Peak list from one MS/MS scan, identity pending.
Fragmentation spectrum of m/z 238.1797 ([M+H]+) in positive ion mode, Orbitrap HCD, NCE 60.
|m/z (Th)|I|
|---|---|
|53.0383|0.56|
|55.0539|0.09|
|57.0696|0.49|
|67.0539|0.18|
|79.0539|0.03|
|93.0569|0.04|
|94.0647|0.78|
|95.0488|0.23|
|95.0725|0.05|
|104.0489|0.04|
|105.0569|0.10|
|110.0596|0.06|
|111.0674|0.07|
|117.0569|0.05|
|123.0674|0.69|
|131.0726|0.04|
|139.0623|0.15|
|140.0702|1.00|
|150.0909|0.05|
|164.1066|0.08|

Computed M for [M+H]+: 238.1797 - 1.0073 = 237.1724
With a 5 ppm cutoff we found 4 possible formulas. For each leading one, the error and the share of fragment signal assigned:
C9H24ClN5 +1.7 ppm, 12%
C14H23NO2 -1.9 ppm, 97%
C7H20FN7O +4.6 ppm, 35%
C7H23N7S -4.8 ppm, 12%
Since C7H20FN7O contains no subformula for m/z 140.0702, and C14H23NO2 yields C7H10NO2+, the latter is preferred.
Going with C14H23NO2 here - most fragments fit it, -1.9 ppm off, RDBE 4.
Fragment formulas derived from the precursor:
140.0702 C7H10NO2+, loss of C7H14
139.0623 C7H9NO2+, loss of C7H15
123.0674 C7H9NO+, loss of C7H15O
105.0569 C7H7N+, loss of C7H17O2
94.0647 C6H8N+, loss of C8H16O2
57.0696 C4H9+, loss of C10H15NO2; butyl cation
53.0383 C4H5+, loss of C10H19NO2
Annotation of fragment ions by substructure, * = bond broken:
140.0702 *Cc1cc(C)cc(=O)n1O
139.0623 *Cc1cc(C)cc(=O)n1O
123.0674 *Cc1cc(C)cc(=O)n1*
57.0696 *C(C)(C)C
The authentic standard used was Piroctone, C14H23NO2, SMILES Cc1cc(CC(C)CC(C)(C)C)n(O)c(=O)c1.
